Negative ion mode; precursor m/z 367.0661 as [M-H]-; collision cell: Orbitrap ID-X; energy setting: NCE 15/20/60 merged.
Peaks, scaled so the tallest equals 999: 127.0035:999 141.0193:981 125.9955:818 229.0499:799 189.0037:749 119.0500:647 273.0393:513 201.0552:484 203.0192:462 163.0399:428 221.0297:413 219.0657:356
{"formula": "C16H16O10", "smiles": "O=C(C=Cc1ccc(O)cc1)OC(C(=O)O)C(O)(CC(=O)O)C(=O)OC"}
